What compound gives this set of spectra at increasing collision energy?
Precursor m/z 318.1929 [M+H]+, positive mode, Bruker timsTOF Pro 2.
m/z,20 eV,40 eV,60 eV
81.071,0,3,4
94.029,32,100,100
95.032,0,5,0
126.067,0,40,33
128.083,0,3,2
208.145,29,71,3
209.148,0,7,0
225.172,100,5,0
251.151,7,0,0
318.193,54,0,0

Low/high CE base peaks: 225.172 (C11H21N4O+) / 94.029 (C5H4NO+).
fragments: 225.172 C11H21N4O+, 208.145 C11H18N3O+, 126.067 C5H8N3O+, 94.029 C5H4NO+
formula: C16H23N5O2
smiles: Cn1nc(CC2CCCCC2NC(=O)c2cc[nH]c2)n(C)c1=O
